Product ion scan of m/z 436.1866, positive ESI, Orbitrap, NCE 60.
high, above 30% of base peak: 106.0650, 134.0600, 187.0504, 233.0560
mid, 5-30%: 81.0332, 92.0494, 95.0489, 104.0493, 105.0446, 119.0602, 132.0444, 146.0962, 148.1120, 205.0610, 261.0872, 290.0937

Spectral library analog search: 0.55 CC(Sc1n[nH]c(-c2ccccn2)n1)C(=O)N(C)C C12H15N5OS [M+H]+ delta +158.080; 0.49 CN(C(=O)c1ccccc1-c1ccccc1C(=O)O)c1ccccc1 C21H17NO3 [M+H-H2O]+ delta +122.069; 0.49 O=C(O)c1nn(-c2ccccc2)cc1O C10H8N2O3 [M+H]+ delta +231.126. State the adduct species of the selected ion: [M+H]+. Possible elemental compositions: C24H25N3O5 (-0.2 ppm), C24H31ClFNOS (-1.3 ppm), C17H27F6N3OS (+3.3 ppm), C15H33NO11S (+4.3 ppm); 79 CHNOPSFCl formulas within 5 ppm. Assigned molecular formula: C24H25N3O5. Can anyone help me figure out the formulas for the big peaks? 233.0560 C11H9N2O4+; 187.0504 C10H7N2O2+; 134.0600 C8H8NO+. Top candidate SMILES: CCOC(=O)c1nn(-c2ccccc2)c(=O)cc1OCC(=O)Nc1ccc(C(C)C)cc1.
